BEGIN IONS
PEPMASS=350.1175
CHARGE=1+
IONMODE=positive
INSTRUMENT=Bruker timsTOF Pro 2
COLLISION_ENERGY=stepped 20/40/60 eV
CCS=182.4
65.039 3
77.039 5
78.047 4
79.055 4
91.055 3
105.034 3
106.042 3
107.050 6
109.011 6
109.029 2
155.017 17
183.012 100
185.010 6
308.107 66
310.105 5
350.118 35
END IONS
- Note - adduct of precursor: [M+H]+
- Neutral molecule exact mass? 349.1096
- What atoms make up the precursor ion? C16H20N3O4S+
- Dominant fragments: 308.107 C14H18N3O3S+; 155.017 C7H7O2S+; 109.011 C6H5S+; 107.050 C7H7O+; 79.055 C6H7+; 78.047 C6H6+; 77.039 C6H5+
- What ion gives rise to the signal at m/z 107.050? C7H7O+
- Name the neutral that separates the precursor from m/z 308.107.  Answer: C2H2O
- Diagnostic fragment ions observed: 105.034 = benzoyl; 77.039 = phenyl
- Which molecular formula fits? C16H19N3O4S
- What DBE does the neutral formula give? 9
- What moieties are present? amide; benzene ring; piperidine
- Best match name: 1-(3-methanesulfonylbenzoyl)-3-(5-methyl-1,2,4-oxadiazol-3-yl)piperidine
- Structural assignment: C(=O)(c1cccc(S(C)(=O)=O)c1)N1CCCC(c2noc(C)n2)C1
